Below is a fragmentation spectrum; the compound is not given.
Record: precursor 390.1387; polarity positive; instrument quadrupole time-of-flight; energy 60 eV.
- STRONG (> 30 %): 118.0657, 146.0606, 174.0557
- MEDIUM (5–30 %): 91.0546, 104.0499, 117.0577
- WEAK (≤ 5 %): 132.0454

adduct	[M+H]+
neutral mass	389.1306
precursor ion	C20H22ClFN3O2+
fragments	174.0557 C10H8NO2+, 118.0657 C8H8N+, 91.0546 C7H7+
diagnostic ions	91.0546 = benzyl/tropylium
formula	C20H21ClFN3O2
rdbe	11
smiles	CN(C)C(CNC(=O)c1ccc2c(c1)CCC(=O)N2)c1c(F)cccc1Cl
name	N-[2-(2-chloro-6-fluorophenyl)-2-(dimethylamino)ethyl]-2-oxo-1,2,3,4-tetrahydroquinoline-6-carboxamide
